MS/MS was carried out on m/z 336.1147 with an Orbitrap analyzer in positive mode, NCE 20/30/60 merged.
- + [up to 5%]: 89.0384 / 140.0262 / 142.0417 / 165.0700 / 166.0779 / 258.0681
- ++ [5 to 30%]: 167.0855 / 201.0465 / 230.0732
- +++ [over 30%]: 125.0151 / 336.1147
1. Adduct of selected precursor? [M+H]+
2. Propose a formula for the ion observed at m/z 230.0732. C14H13ClN+
3. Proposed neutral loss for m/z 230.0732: C7H6O
4. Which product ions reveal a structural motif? 125.0151 = chlorobenzyl
5. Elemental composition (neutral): C21H18ClNO
6. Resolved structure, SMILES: O=C(NCc1ccccc1Cl)C(c1ccccc1)c1ccccc1
